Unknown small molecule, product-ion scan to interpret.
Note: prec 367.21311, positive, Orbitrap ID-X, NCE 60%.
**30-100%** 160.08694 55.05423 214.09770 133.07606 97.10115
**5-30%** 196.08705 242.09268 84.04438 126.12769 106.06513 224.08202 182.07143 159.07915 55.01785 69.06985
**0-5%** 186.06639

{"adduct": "[M+H]+", "neutral_mass": "366.2056", "precursor_ion": "C21H27N4O2+", "fragments": "242.09268 C13H12N3O2+; 214.09770 C12H12N3O+; 196.08705 C12H10N3+; 160.08694 C9H10N3+; 133.07606 C8H9N2+; 97.10115 C7H13+; 84.04438 C4H6NO+; 55.05423 C4H7+", "formula": "C21H26N4O2", "rdbe": "11", "groups": "amide; lactam; benzene ring; pyrazole", "smiles": "CC1CCC(N2CC(C(=O)Nc3cn[nH]c3-c3ccccc3)CC2=O)CC1"}
